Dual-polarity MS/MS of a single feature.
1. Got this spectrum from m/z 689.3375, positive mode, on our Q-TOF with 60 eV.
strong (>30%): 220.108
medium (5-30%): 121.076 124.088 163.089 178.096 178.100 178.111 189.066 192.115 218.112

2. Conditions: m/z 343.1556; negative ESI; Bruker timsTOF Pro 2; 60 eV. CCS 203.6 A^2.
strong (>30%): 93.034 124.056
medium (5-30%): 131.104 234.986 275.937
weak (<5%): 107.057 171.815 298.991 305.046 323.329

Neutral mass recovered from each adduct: 344.1651 from 689.3375 as [2M+H]+, 344.1629 from 343.1556 as [M-H]-.
1. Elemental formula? C18H21FN4O2
2. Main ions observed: from the [2M+H]+ precursor, 220.108 C11H14N3O2+, 178.096 C9H12N3O+, 121.076 C7H9N2+
3. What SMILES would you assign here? Cc1cc(F)cc(NC(=O)C2CCC(=O)N(C)C2c2cnn(C)c2)c1
